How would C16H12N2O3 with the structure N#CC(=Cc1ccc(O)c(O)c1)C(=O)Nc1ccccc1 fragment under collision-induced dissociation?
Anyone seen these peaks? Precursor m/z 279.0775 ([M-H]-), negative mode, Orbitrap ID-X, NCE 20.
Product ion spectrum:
m/z (Th):
65.9980, 160.0399, 212.0710, 279.0761
I(rel):
3, 30, 3, 100
